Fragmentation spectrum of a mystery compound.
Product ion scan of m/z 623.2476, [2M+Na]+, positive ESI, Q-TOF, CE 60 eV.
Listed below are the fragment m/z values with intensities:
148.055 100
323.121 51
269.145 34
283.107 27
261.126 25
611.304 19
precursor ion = C28H36F4N4NaO6+
formula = C14H18F2N2O3
rdbe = 6
groups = alcohol; urea; benzene ring
smiles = c12ccccc1OCC(NC(=O)N(CCO)CC(F)F)C2
